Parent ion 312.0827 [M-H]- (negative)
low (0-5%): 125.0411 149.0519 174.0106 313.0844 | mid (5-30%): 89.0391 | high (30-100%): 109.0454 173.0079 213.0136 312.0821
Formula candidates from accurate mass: C13H16FN3O3S (+1.1 ppm), C15H20ClNO2S (-1.1 ppm), C18H13F2NO2 (-4.7 ppm), C12H19Cl2F2N3 (-7.8 ppm); 53 CHNOPSFCl formulas within 10 ppm
Chemical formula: C13H16FN3O3S
What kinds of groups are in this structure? sulfonamide; benzene ring; aryl fluoride
In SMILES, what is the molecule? Fc1cc(S(=O)(=O)Nc2noc(C(C)(C)C)n2)ccc1C
Instrument: Bruker timsTOF Pro 2
Energy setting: stepped 20/40/60 eV
Collision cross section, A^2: 172.8
